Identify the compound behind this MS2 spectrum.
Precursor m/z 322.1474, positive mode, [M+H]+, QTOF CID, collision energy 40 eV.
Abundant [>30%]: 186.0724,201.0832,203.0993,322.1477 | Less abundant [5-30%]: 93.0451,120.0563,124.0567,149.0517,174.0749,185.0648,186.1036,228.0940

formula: C18H16FN5
groups: aniline nitrogen; nitrile; benzene ring; pyridine; piperidine; aryl fluoride
smiles: N1(c2cccc(F)c2C#N)CCC(c2nnc3ccccn23)CC1
